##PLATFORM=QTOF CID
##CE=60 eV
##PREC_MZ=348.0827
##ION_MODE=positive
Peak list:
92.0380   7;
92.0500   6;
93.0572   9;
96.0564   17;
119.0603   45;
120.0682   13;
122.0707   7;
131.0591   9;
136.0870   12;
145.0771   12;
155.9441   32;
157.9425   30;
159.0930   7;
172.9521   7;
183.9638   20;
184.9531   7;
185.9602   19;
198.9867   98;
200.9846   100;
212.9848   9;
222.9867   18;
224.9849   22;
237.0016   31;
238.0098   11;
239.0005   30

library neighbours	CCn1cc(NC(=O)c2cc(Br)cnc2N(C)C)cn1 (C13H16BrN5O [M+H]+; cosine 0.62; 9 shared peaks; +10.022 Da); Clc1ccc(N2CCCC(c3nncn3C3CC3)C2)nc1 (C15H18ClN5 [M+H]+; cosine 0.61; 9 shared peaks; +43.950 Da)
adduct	[M+H]+
neutral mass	347.0746
formula	C15H18BrN5
fragments	237.0016 C10H10BrN2+; 222.9867 C9H8BrN2+; 198.9867 C7H8BrN2+; 183.9638 C6H5BrN2+; 155.9441 C5H3BrN+; 120.0682 C7H8N2+; 119.0603 C7H7N2+; 96.0564 C4H6N3+
smiles	Brc1cncc(N2CCCC(c3nncn3C3CC3)C2)c1
name	3-bromo-5-[3-(4-cyclopropyl-4H-1,2,4-triazol-3-yl)piperidin-1-yl]pyridine
